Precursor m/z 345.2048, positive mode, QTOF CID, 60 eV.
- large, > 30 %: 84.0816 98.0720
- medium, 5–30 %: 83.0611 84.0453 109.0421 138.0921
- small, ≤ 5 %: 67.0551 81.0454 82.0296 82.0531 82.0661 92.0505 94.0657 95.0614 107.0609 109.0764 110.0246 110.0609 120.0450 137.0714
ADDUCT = [M+H]+
FORMULA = C17H24N6O2
SMILES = Cc1nc(C)n(C2CCCN(C(=O)CCc3nc(C4CC4)no3)C2)n1
